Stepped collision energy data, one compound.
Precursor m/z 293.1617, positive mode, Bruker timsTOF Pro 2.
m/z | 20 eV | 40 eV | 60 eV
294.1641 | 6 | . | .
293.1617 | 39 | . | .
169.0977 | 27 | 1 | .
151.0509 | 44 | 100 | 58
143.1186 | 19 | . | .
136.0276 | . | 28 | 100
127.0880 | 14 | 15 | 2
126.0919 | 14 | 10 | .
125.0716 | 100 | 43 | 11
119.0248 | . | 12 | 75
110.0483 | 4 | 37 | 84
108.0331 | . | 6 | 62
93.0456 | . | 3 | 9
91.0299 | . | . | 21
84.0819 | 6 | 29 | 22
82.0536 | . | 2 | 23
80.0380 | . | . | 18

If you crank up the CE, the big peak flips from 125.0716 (C6H9N2O+) to 136.0276 (C6H4N2O2+).
{"adduct": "[M+H]+", "fragments": "169.0977 C8H13N2O2+, 151.0509 C7H7N2O2+, 143.1186 C7H15N2O+, 136.0276 C6H4N2O2+, 127.0880 C6H11N2O+, 126.0919 C7H12NO+, 125.0716 C6H9N2O+, 119.0248 C6H3N2O+", "formula": "C14H20N4O3", "smiles": "COc1ccc(NC(=O)NC2CCN(C(C)=O)CC2)cn1"}
